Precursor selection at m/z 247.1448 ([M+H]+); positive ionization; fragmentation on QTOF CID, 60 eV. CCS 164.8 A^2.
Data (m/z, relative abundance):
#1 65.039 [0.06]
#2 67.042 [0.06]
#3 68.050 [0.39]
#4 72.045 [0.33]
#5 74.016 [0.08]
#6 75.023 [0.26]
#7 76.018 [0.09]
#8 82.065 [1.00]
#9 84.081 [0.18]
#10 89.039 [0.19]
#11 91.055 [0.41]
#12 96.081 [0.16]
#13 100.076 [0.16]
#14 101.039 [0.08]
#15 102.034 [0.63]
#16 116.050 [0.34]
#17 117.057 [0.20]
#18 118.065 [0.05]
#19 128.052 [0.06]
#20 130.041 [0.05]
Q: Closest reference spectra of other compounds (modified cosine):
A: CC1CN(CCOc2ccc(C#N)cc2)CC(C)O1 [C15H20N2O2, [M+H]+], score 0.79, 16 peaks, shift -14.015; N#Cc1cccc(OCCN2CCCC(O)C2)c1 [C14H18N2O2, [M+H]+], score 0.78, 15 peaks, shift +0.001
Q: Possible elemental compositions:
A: C7H18N8S (0.0 ppm), C14H18N2O2 (+2.8 ppm), C13H23ClO2 (-4.6 ppm); 8 CHNOPSFCl formulas within 10 ppm
Q: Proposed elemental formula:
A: C14H18N2O2
Q: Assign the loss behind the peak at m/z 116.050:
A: C6H13NO2
Q: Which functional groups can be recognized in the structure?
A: alcohol, tertiary amine, nitrile, benzene ring, piperidine
Q: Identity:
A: 3-[2-(4-hydroxypiperidin-1-yl)ethoxy]benzonitrile
Q: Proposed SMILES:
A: N#Cc1cccc(OCCN2CCC(O)CC2)c1
